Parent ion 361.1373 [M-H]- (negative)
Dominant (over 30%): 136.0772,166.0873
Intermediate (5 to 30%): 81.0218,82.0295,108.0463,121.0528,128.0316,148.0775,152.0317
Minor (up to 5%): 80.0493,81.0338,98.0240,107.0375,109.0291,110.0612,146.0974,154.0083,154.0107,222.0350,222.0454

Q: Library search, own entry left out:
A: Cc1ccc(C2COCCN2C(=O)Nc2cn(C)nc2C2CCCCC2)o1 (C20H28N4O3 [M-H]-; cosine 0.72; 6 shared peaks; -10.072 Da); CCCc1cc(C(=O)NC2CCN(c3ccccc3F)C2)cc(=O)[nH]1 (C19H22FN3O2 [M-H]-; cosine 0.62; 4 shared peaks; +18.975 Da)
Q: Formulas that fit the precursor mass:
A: C19H20F2N2O3 (+1.0 ppm), C9H21F3N8O2S (-4.0 ppm), C12H23FN8S2 (-7.0 ppm), C16H24F2N2O3S (-8.3 ppm); 89 CHNOPSFCl formulas within 10 ppm
Q: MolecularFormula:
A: C19H20F2N2O3
Q: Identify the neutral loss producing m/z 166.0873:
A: C10H7F2NO
Q: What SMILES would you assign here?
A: C#CC(NC(=O)C1CC(=O)N(c2ccc(F)c(F)c2)C1)C1CCOCC1
Q: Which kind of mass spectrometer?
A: Bruker timsTOF Pro 2
Q: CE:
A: 60 eV
Q: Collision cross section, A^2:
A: 188.9
